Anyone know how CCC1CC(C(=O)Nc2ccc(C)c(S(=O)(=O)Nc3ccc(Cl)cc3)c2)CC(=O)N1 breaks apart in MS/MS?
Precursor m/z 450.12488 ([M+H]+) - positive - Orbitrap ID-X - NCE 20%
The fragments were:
strong (>30%): 154.08614
medium (5-30%): 127.01815 259.14520
weak (<5%): 83.08522 126.09113 450.12747
